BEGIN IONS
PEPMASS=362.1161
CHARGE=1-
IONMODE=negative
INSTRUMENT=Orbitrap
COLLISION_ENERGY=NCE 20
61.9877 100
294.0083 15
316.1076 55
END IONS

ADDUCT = [M+Cl]-
CANDIDATE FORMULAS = C19H21NO4 (-1.1 ppm), C14H30ClNOS2 (+2.9 ppm), C16H22FNO5 (-4.6 ppm); 21 CHNOPSFCl formulas within 5 ppm
FORMULA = C19H21NO4
